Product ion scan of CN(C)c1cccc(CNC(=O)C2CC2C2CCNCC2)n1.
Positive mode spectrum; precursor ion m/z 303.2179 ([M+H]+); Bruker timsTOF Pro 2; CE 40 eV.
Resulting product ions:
79.0555 (6), 82.0663 (10), 84.0453 (39), 94.0658 (16), 96.0815 (28), 106.0653 (18), 108.0815 (23), 110.0613 (8), 124.0767 (17), 135.0922 (98), 152.1080 (100), 152.1188 (28)
